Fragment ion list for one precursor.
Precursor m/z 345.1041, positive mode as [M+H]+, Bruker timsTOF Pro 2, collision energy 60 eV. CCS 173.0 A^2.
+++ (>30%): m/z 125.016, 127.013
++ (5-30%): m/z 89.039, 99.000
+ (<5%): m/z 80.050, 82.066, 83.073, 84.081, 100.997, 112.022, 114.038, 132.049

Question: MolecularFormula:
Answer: C15H21ClN2O3S
Question: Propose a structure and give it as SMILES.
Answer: CCNC(=O)C1CCCN(S(=O)(=O)Cc2ccccc2Cl)C1
Question: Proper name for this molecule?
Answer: 1-[(2-chlorophenyl)methanesulfonyl]-N-ethylpiperidine-3-carboxamide
